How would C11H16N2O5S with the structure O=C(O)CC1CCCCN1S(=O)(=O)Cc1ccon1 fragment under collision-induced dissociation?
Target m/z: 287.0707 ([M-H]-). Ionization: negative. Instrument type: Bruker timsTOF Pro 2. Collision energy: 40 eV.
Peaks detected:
142.087	100	C7H12NO2-
79.958	21	O3S-
179.119	19
68.014	13	C3H2NO-
84.046	11	C4H6NO-
82.029	8	C4H4NO-
207.113	8
162.057	7
96.033	6
63.963	5	O2S-
124.039	5
122.061	4	C7H8NO-
64.971	4	HO2S-
91.981	4	CH2NO2S-
124.076	3	C7H10NO-
165.102	3
Collision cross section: 158.8
